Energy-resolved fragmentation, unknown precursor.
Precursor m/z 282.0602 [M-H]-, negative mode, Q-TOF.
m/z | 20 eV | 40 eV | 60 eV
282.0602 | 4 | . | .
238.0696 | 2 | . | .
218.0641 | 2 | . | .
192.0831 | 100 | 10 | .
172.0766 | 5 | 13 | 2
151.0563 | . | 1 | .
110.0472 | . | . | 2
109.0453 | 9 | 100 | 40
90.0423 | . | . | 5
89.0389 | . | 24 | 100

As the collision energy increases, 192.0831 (C11H11FNO-) gives way to 89.0389 (C7H5-) as the dominant ion.
{"formula": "C13H14FNO3S", "smiles": "Cc1ccc(F)c(C(=O)NC2(C(=O)O)CCSC2)c1"}
